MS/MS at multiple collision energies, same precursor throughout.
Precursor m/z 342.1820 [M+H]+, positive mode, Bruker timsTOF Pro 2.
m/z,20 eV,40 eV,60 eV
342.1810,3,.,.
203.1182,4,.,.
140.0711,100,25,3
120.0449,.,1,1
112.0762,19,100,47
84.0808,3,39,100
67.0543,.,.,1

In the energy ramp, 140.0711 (C7H10NO2+) starts as the base peak and 84.0808 (C5H10N+) ends as it.
- Which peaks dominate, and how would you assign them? 140.0711 C7H10NO2+, 112.0762 C6H10NO+, 84.0808 C5H10N+
- What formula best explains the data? C19H23N3O3
- Structural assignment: O=C1CCCCN1CC(=O)N1CCCCC1c1nc2ccccc2o1
